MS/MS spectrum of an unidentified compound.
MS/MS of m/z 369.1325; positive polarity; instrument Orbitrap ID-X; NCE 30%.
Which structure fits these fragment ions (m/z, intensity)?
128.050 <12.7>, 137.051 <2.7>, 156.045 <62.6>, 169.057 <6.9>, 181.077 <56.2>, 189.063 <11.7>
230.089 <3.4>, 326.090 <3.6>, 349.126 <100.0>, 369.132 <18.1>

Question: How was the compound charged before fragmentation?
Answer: [M+H]+
Question: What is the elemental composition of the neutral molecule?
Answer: C17H16F4N4O
Question: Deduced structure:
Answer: C1CN(C(=O)c2ncc(C)cc2F)CCN1c1ccc(C(F)(F)F)cn1
